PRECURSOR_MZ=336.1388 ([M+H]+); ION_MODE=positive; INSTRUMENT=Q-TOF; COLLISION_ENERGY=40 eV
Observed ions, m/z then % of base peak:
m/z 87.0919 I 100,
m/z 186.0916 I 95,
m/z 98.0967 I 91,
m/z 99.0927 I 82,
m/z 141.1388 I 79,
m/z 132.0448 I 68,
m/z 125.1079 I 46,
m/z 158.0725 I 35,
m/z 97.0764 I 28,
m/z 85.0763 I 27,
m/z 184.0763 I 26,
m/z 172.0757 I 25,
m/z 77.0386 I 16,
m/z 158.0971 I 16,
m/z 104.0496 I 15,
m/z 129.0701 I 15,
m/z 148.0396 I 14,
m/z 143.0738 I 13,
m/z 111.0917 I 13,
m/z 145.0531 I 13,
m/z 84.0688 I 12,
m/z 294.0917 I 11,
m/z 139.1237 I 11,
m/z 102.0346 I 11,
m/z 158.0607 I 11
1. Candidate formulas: C11H16F3N7O2 (-0.7 ppm), C10H23F2N3O5S (-3.4 ppm), C16H21N3O3S (+3.5 ppm), C11H22ClN7OS (+6.0 ppm), C16H24ClF2NS (+8.7 ppm); 57 CHNOPSFCl formulas within 10 ppm
2. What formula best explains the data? C16H21N3O3S
3. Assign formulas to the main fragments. 141.1388 C8H17N2+; 132.0448 C8H6NO+; 99.0927 C5H11N2+; 98.0967 C6H12N+; 87.0919 C4H11N2+
4. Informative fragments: 77.0386 = phenyl
5. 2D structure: O=S(=O)(Cc1noc2ccccc12)N1CCN(CC2CC2)CC1
